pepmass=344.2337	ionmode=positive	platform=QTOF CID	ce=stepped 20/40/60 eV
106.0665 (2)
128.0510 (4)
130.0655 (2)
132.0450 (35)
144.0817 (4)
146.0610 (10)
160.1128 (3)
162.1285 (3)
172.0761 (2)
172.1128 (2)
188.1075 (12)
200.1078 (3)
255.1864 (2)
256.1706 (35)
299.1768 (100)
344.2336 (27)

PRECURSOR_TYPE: [M+H]+
Molecular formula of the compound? C20H29N3O2
Anyone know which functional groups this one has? amide, urea, benzene ring, piperidine
Top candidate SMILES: CN(C)C(=O)N1CCC(C(=O)N2CCCCCc3ccccc32)CC1
